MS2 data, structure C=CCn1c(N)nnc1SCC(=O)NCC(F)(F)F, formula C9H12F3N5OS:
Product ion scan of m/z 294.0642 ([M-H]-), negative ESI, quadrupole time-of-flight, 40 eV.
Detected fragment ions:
peak(154.0325, 100) peak(153.0282, 25) peak(153.0257, 14) peak(130.0303, 8) peak(121.0532, 10) peak(114.0056, 6) peak(113.0201, 13) peak(113.0164, 15) peak(113.0045, 7) peak(103.9941, 16) peak(98.0245, 12) peak(81.0443, 25) peak(68.9965, 15)
Collision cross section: 160.8
